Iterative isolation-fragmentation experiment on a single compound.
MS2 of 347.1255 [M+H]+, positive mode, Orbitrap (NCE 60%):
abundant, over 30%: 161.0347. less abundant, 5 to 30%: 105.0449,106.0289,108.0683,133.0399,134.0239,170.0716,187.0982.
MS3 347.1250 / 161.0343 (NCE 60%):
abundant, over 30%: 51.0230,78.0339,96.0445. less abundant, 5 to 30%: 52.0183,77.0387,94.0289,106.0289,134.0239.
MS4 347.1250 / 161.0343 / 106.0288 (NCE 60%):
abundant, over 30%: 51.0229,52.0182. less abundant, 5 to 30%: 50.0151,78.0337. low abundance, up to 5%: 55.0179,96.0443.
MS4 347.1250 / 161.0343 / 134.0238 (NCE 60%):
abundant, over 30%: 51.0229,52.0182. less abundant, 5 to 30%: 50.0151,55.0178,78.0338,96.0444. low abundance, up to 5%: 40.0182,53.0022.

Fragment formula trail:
C18H15N6O2+, minus C10H10N4 gives C8H5N2O2+, minus C2HNO gives C6H4NO+
C18H15N6O2+, minus C10H10N4 gives C8H5N2O2+, minus CHN gives C7H4NO2+
1. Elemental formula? C18H14N6O2
2. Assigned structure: O=C(Nc1ccc(Nc2ncccn2)cc1)c1cn[nH]c1-c1ccco1
